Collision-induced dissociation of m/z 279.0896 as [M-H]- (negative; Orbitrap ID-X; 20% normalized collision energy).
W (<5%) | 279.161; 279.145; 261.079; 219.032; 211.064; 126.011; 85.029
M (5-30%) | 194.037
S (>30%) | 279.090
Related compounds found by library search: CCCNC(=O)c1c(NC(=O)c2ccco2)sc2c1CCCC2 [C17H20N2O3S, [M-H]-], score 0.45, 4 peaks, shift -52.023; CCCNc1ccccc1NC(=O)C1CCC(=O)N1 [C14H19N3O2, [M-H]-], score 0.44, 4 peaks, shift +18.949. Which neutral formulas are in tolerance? C8H12N10S (+0.6 ppm), C12H21FO2S2 (+0.6 ppm), C14H17ClN2O2 (-3.5 ppm); 16 CHNOPSFCl formulas within 5 ppm. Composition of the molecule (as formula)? C14H17ClN2O2. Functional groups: amide, benzene ring, aryl chloride. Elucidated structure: c1c(Cl)ccc(C(=O)NC(C)C)c1NC(=O)C1CC1.
